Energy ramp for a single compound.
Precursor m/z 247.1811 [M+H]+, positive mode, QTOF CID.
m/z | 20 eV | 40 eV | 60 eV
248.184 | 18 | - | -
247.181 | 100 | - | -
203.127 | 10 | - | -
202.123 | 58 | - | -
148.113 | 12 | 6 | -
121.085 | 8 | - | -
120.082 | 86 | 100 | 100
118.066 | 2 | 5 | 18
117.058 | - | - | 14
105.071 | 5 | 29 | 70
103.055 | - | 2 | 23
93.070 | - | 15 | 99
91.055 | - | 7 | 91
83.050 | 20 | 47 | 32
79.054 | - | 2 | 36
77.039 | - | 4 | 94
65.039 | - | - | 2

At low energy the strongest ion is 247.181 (C15H23N2O+), but at high energy 120.082 (C8H10N+) outgrows it.
1. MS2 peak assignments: 202.123 C13H16NO+; 148.113 C10H14N+; 120.082 C8H10N+; 118.066 C8H8N+; 117.058 C8H7N+; 105.071 C8H9+; 103.055 C8H7+; 93.070 C7H9+
2. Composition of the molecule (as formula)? C15H22N2O
3. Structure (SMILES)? CC1CC1C(=O)NCc1ccccc1CN(C)C
